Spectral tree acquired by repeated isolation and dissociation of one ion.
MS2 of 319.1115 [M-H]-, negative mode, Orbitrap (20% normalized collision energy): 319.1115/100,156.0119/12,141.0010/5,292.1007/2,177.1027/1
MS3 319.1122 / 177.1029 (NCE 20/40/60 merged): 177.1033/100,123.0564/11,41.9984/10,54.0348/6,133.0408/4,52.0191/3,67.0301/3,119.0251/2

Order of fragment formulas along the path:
C16H19N2O3S-, minus C6H6O2S gives C10H13N2O-
formula	C16H20N2O3S
smiles	Cc1c(C2CCCCC2)noc1NS(=O)(=O)c1ccccc1
